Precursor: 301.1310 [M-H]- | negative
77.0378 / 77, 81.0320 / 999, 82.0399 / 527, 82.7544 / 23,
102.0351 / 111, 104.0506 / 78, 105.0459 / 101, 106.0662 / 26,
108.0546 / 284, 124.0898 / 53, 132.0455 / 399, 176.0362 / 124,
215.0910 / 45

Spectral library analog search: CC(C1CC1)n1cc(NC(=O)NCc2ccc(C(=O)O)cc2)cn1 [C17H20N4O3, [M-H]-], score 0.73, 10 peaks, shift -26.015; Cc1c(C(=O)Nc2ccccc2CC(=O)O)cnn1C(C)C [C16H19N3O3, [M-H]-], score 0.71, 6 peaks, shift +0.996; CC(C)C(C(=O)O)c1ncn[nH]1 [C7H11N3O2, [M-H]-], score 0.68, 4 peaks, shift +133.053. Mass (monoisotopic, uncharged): 302.1379. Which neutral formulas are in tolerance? C15H18N4O3 (+1.3 ppm), C10H21F3N4OS (-1.8 ppm), C12H22ClF3N2O (+3.3 ppm), C13H23N2O4P (-4.2 ppm), C9H20F2N4O5 (-6.3 ppm); 33 CHNOPSFCl formulas within 10 ppm. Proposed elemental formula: C15H18N4O3. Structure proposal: c1(CNC(=O)Nc2cnn(C(C)C)c2)cccc(C(=O)O)c1. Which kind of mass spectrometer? Bruker timsTOF Pro 2. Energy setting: 40 eV. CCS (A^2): 186.9.
